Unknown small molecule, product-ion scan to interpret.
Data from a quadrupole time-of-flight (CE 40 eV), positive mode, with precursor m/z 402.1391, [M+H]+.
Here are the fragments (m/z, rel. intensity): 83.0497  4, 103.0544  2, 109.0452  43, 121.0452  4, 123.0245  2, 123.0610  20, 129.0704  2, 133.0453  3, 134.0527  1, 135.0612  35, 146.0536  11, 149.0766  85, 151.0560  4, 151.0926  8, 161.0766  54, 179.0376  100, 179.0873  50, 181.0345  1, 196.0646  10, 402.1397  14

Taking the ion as [M+H]+, the neutral mass is 402.1391 - 1.0073 = 401.1318 Da.
Only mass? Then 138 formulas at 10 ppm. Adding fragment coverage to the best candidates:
C18H22ClF2N3O3 +0.1 ppm, 100%
C16H18F3N5O4 +1.8 ppm, 100%
C21H21ClFN3O2 +3.0 ppm, 100%
Fragment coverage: C21H21ClFN3O2 equals C16H18F3N5O4. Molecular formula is C21H21ClFN3O2 (+3.0 ppm, RDBE 12).
Major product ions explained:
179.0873 C11H12FO+, loss of C10H10ClN3O
179.0376 C9H8ClN2+, loss of C12H14FNO2
161.0766 C11H10F+, loss of C10H12ClN3O2
151.0926 C10H12F+, loss of C11H10ClN3O2
149.0766 C10H10F+, loss of C11H12ClN3O2
146.0536 C10H7F+, loss of C11H15ClN3O2
135.0612 C9H8F+, loss of C12H14ClN3O2
123.0610 C8H8F+, loss of C13H14ClN3O2
109.0452 C7H6F+, loss of C14H16ClN3O2; fluorobenzyl
Which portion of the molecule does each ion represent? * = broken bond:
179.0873 *C1(c2cccc(F)c2)CCOCC1
179.0376 *Cc1nc2cccc(Cl)c2n1C
The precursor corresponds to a C21H21ClFN3O2 species with structure n1c(CNC(=O)C2(c3cccc(F)c3)CCOCC2)n(C)c2c(Cl)cccc12.
